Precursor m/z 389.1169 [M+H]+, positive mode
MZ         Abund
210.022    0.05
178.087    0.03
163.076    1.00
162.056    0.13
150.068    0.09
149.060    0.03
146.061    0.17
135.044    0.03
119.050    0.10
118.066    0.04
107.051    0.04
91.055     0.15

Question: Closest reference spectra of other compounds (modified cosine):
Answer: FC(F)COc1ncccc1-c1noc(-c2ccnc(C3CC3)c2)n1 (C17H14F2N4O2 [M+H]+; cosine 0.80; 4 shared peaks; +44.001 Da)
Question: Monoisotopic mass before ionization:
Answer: 388.1093
Question: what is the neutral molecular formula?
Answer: C19H20N2O5S
Question: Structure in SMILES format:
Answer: O=C1CCc2cc(S(=O)(=O)NCCc3ccc4c(c3)OCCO4)ccc2N1
Question: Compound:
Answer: N-[2-(2,3-dihydro-1,4-benzodioxin-6-yl)ethyl]-2-oxo-1,2,3,4-tetrahydroquinoline-6-sulfonamide
Question: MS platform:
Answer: Bruker timsTOF Pro 2
Question: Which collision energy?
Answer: 40 eV
Question: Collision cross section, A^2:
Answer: 185.5
